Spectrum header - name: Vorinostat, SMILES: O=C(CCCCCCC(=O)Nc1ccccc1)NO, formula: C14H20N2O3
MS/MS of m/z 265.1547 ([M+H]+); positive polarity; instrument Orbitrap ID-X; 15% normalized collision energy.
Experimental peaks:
55.054 3; 83.085 5; 94.065 19; 139.075 10; 144.102 2; 154.086 5; 157.086 5; 172.097 65; 232.133 100; 265.155 16
